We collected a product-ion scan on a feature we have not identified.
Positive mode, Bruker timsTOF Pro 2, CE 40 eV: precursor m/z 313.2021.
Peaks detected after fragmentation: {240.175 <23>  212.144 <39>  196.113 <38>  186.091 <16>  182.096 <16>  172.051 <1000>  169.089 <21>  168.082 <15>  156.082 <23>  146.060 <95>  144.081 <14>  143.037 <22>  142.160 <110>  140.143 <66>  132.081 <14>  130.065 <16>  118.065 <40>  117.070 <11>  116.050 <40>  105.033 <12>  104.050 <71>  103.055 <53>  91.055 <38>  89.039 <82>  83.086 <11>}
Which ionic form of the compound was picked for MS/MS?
[M+H]+
Molecular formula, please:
C18H24N4O
Which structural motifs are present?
amide; benzene ring; piperidine
Connectivity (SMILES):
CC(C)CC1CCCN(C(=O)c2nn[nH]c2-c2ccccc2)C1
